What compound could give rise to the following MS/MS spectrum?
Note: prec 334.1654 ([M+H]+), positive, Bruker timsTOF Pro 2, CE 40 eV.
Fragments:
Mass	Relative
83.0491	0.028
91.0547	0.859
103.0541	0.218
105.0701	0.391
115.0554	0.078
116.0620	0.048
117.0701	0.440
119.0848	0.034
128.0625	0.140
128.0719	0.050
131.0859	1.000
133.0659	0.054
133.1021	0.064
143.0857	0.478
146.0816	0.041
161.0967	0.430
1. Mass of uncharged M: 333.1576
2. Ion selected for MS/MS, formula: C18H24NO5+
3. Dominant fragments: 143.0857 C11H11+; 131.0859 C10H11+; 91.0547 C7H7+
4. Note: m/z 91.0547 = C7H7+
5. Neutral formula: C18H23NO5
6. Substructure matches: carboxylic acid; amide; benzene ring; morpholine
7. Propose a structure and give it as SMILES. O=C(O)CC1CN(C(=O)C2(c3ccccc3)CCOCC2)CCO1
